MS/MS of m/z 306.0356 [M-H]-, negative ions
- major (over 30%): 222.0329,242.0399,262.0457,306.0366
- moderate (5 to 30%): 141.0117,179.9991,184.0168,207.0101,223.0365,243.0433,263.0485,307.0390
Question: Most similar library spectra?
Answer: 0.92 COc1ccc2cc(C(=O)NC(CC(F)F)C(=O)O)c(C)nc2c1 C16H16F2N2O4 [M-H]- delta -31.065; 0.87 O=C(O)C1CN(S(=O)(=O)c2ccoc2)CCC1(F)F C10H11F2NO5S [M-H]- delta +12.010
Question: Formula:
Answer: C12H12ClF2NO4
Question: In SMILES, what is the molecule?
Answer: c1cc(C(=O)NC(CC(F)F)C(=O)O)cc(OC)c1Cl
Question: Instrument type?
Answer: Bruker timsTOF Pro 2
Question: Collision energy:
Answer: 20 eV
Question: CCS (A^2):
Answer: 167.5
